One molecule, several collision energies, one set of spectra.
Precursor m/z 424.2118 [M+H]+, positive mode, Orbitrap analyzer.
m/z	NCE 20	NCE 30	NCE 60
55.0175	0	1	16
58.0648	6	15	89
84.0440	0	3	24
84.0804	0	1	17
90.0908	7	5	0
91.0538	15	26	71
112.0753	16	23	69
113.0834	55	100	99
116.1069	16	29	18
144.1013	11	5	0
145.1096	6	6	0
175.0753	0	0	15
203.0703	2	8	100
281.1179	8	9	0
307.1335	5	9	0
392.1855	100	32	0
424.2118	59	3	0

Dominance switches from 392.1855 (C24H26NO4+) to 203.0703 (C12H11O3+) across the collision energy range.
{"fragments": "392.1855 C24H26NO4+; 203.0703 C12H11O3+; 175.0753 C11H11O2+; 144.1013 C7H14NO2+; 116.1069 C6H14NO+; 113.0834 C6H11NO+; 112.0753 C6H10NO+; 91.0538 C7H7+", "formula": "C25H29NO5", "smiles": "c1cccc(Cc2c(C)c3c(OC(C)C(=O)NCCCOC)cc(C)cc3oc2=O)c1"}
